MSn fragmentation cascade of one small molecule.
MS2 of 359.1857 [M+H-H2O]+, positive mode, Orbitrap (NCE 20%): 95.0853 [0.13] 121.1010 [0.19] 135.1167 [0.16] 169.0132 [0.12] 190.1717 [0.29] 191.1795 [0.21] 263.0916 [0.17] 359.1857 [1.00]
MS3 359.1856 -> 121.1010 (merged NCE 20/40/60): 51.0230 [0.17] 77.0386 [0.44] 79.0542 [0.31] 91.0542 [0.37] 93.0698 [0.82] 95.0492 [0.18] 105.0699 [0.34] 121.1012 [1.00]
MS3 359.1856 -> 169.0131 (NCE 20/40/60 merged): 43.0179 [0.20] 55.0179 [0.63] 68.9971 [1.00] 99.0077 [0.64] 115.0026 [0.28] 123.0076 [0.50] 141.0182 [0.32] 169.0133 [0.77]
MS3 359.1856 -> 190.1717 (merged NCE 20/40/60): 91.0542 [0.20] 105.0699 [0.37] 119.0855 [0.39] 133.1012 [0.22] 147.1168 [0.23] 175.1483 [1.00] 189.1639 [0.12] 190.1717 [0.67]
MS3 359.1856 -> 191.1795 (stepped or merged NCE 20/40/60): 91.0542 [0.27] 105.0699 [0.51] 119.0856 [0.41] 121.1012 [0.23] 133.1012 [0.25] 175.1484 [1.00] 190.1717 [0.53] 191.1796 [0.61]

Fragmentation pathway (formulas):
C21H27O5+ -(C12H14O5)-> C9H13+
C21H27O5+ -(C14H22)-> C7H5O5+
C21H27O5+ -(C7H5O5)-> C14H22+
C21H27O5+ -(C7H4O5)-> C14H23+
What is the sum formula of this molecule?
C21H28O6
Canonical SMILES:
O1c2oc(C(=O)O)cc(=O)c2CC2C1(C)CCC1C(C)(C)C(O)CCC21C
